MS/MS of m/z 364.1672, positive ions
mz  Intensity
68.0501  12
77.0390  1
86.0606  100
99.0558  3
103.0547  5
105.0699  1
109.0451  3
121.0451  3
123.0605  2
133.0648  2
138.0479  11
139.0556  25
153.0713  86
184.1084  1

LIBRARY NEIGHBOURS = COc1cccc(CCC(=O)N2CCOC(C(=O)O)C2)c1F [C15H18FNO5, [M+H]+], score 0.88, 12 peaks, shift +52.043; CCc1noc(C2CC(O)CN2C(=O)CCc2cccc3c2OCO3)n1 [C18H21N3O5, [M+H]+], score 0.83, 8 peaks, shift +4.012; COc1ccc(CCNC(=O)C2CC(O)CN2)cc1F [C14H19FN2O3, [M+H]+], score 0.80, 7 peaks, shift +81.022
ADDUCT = [M+H]+
CANDIDATE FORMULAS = C11H22FN9O2S (-0.5 ppm), C18H22FN3O4 (+1.3 ppm), C11H19F2N9O3 (+5.6 ppm), C11H25N9OS2 (-6.7 ppm), C16H22ClN7O (+6.8 ppm); 66 CHNOPSFCl formulas within 10 ppm
FORMULA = C18H22FN3O4
FRAGMENTS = 153.0713 C9H10FO+, 139.0556 C8H8FO+, 103.0547 C8H7+, 99.0558 C4H7N2O+, 86.0606 C4H8NO+, 68.0501 C4H6N+
SMILES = CCc1noc(C2CC(O)CN2C(=O)CCc2cccc(OC)c2F)n1
INSTRUMENT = Bruker timsTOF Pro 2
COLLISION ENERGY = 40 eV
CCS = 174.5
